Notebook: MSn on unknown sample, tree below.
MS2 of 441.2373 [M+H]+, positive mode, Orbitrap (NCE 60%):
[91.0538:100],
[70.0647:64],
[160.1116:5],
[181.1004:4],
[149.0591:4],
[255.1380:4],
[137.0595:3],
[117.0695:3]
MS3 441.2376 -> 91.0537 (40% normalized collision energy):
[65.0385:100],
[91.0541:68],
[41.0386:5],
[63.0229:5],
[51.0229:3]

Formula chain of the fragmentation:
C25H33N2O5+ -(C18H26N2O5)-> C7H7+
FORMULA: C25H32N2O5
SMILES: CCOc1ccc(CCNC(=O)C2CCCN2C(=O)OCc2ccccc2)cc1OCC
NAME: BENZYL 2-{[2-(3,4-DIETHOXYPHENYL)ETHYL]CARBAMOYL}PYRROLIDINE-1-CARBOXYLATE
